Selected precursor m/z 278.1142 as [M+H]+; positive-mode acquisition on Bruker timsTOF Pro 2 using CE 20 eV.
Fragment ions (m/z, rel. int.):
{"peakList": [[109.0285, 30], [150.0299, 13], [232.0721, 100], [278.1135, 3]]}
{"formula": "C13H15N3O4", "fragments": "232.0721 C11H10N3O3+; 150.0299 C6H4N3O2+; 109.0285 C6H5O2+", "smiles": "CCOC(=O)c1cn(C)nc1NC(=O)c1occc1C"}
